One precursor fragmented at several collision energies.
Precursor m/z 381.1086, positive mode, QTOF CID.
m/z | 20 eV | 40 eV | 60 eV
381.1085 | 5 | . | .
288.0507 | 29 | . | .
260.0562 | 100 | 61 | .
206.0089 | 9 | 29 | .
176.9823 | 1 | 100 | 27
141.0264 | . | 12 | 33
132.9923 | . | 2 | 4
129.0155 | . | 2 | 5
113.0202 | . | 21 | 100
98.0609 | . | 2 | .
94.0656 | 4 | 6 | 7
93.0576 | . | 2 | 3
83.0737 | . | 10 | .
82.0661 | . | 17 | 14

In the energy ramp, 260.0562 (C11H12F2NO2S+) starts as the base peak and 113.0202 (C6H3F2+) ends as it.
Q: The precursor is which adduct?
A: [M+H]+
Q: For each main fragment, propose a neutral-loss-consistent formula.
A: 288.0507 C12H12F2NO3S+; 260.0562 C11H12F2NO2S+; 206.0089 C7H6F2NO2S+; 176.9823 C6H3F2O2S+; 113.0202 C6H3F2+; 82.0661 C5H8N+
Q: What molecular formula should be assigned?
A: C18H18F2N2O3S
Q: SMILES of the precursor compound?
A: O=C(Nc1ccccc1)C1CCN(S(=O)(=O)c2cccc(F)c2F)CC1
